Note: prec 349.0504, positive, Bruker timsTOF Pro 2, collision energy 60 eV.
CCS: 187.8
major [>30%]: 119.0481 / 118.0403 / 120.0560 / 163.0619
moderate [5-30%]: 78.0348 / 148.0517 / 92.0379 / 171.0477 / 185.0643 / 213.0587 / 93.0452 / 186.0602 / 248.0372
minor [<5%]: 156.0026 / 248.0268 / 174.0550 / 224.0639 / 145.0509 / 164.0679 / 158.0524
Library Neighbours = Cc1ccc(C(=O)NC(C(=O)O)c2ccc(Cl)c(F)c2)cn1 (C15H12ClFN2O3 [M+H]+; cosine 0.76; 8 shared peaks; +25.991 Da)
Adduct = [M+H]+
Candidate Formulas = C15H10ClFN4O3 (+1.7 ppm), C13H6F2N6O4 (+3.6 ppm), C10H10ClF5N4O2 (+5.4 ppm); 133 CHNOPSFCl formulas within 10 ppm
Formula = C15H10ClFN4O3
Fragments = 163.0619 C7H7N4O+; 156.0026 C7H4ClFN+; 145.0509 C7H5N4+; 120.0560 C6H6N3+; 118.0403 C6H4N3+
Smiles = O=C(NC(C(=O)O)c1ccc(Cl)c(F)c1)c1ccc2nncn2c1
